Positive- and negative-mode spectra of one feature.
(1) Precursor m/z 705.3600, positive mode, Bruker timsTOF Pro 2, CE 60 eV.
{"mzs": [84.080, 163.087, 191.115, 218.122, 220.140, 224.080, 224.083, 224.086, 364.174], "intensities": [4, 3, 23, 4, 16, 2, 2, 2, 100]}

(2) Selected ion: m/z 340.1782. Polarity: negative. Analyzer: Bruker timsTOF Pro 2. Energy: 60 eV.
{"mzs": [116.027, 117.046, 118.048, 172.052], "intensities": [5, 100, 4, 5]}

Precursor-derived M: 341.1854 from 705.3600 as [2M+Na]+; 341.1855 from 340.1782 as [M-H]-.
- What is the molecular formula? C18H23N5O2
- Major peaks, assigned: from the [M-H]- precursor, 172.052 C9H6N3O-; 117.046 C7H5N2-
- 2D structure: CN1CCCC1C(=O)NCC1CN(C(=O)c2n[nH]c3ccccc23)C1
